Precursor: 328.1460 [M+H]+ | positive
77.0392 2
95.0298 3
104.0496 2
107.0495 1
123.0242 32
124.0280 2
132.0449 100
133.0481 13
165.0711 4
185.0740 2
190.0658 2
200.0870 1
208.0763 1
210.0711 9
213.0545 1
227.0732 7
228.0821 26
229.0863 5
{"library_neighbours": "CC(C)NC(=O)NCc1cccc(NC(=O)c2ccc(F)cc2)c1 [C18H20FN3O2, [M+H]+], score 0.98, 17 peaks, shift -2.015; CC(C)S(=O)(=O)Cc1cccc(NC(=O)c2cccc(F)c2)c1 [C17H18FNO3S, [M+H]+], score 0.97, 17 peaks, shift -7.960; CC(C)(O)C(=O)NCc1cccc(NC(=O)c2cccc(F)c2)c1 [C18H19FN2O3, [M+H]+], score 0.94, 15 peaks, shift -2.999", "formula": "C18H18FN3O2", "precursor_ion": "C18H19FN3O2+", "fragments": "228.0821 C14H11FNO+, 132.0449 C8H6NO+, 123.0242 C7H4FO+", "name": "N-(3-{[(cyclopropylcarbamoyl)amino]methyl}phenyl)-4-fluorobenzamide", "smiles": "O=C(NCc1cccc(NC(=O)c2ccc(F)cc2)c1)NC1CC1", "instrument": "Bruker timsTOF Pro 2", "collision_energy": "40 eV", "ccs": "178.5"}
